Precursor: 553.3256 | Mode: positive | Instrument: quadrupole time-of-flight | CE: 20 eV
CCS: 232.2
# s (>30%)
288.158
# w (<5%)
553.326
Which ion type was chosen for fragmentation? [2M+Na]+. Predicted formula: C15H23NO3. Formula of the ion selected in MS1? C30H46N2NaO6+.
